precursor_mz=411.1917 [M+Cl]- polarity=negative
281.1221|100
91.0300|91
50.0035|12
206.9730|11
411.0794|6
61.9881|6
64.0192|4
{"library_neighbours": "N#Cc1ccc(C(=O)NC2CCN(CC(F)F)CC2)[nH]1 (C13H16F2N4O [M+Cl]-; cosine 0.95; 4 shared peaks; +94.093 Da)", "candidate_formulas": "C18H28N6O3 (0.0 ppm), C16H30F2N6S (+0.6 ppm), C20H31F3O3 (-0.6 ppm), C23H30F2O2 (+2.4 ppm); 21 CHNOPSFCl formulas within 5 ppm", "formula": "C18H28N6O3", "precursor_ion": "C18H28ClN6O3-", "fragments": "91.0300 C5H3N2-; 64.0192 C4H2N-", "smiles": "Cc1nn(CCO)c(C)c1CNC1CCN(c2cc(=O)n(C)c(=O)n2C)C1", "instrument": "Orbitrap ID-X, MSn scans merged into one pseudo-MS2", "collision_energy": "NCE 15/20/40/60 merged"}
